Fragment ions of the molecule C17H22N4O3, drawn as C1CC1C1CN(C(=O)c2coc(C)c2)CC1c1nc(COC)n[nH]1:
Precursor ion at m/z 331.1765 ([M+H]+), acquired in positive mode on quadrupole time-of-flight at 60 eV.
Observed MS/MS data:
mz: 81.034 y: 13 assignment: C5H5O+ | mz: 109.029 y: 100 assignment: C6H5O2+
CCS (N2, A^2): 180.2
